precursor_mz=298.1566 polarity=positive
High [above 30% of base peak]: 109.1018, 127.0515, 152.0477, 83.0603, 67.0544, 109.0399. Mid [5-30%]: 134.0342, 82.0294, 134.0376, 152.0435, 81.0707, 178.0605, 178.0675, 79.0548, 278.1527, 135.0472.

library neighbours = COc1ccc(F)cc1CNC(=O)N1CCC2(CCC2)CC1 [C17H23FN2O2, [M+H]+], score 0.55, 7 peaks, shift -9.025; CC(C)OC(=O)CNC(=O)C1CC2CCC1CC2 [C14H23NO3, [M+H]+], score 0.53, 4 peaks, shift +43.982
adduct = [M+H]+
neutral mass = 297.1489
candidate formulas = C15H24NO3P (-0.2 ppm), C14H20FN3O3 (+1.5 ppm), C12H25FNO4P (-4.0 ppm), C8H21FN7O2P (+5.0 ppm), C22H19N (-8.2 ppm); 22 CHNOPSFCl formulas within 10 ppm
formula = C14H20FN3O3
precursor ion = C14H21FN3O3+
neutral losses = FH (hydrogen fluoride) to 278.1527
smiles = CC(NC(=O)c1c(C(=O)O)cnn1C)C1CCC(F)CC1
instrument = Bruker timsTOF Pro 2
collision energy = 40 eV
ccs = 173.1
